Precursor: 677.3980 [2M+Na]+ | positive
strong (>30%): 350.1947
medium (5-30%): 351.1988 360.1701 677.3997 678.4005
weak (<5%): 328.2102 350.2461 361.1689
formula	C17H29NO5
precursor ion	C34H58N2NaO10+
instrument	Bruker timsTOF Pro 2
collision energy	20 eV
ccs	254.2
